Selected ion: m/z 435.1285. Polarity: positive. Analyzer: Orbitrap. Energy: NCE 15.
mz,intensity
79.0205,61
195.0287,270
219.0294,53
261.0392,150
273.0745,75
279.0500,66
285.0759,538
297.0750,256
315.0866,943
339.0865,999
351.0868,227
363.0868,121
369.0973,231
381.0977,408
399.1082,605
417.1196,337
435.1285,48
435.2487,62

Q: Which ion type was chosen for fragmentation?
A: [M+H]+
Q: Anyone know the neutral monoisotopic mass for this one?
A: 434.1213
Q: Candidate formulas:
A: C21H22O10 (-0.2 ppm), C17H26F4O4S2 (+0.8 ppm), C16H19N8O5P (-0.9 ppm), C9H20ClF5N8O4 (-0.9 ppm), C14H27FN2O8S2 (+4.5 ppm); 135 CHNOPSFCl formulas within 5 ppm
Q: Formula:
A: C21H22O10
Q: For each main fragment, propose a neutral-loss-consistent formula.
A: 399.1082 C21H19O8+; 381.0977 C21H17O7+; 339.0865 C19H15O6+; 315.0866 C17H15O6+; 285.0759 C16H13O5+
Q: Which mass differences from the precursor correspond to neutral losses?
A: H4O2 (two waters) to 399.1082
Q: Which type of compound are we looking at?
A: Flavonoids / Flavonoid glycosides
Q: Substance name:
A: Naringenin-6-C-glucoside
Q: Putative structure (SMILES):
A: C1(CO)OC(c2c(O)cc3c(c2O)C(=O)CC(c2ccc(O)cc2)O3)C(O)C(O)C1O
